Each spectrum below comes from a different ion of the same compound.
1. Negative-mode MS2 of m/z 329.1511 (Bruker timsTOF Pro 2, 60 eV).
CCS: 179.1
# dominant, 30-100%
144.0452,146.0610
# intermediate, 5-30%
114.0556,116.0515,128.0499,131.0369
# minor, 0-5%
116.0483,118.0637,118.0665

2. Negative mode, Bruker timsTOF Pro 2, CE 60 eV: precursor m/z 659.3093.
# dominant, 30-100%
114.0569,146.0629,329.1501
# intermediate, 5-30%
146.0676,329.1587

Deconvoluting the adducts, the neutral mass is 330.1584 from 329.1511 as [M-H]-; 330.1583 from 659.3093 as [2M-H]-.
Q: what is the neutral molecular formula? C18H22N2O4
Fragment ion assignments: from the [2M-H]- precursor, 329.1501 C18H21N2O4-; 146.0629 C9H8NO-; 114.0569 C5H8NO2-
Deduced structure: O=C(O)C1CCN(C(=O)CCCN2C(=O)CCc3ccccc32)C1
Compound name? 1-[4-(2-oxo-1,2,3,4-tetrahydroquinolin-1-yl)butanoyl]pyrrolidine-3-carboxylic acid
